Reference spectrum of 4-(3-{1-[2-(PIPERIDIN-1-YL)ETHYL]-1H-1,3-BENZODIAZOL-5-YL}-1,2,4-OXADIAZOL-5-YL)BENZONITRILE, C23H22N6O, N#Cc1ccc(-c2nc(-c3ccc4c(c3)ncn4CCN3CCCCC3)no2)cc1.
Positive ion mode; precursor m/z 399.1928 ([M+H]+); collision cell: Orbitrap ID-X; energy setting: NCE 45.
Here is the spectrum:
strong (>30%): 112.1116
medium (5-30%): 130.0284 110.0961 69.0695 98.0960 84.0804
weak (<5%): 186.0659 56.0492 314.1034 58.0648 55.0540 399.1929
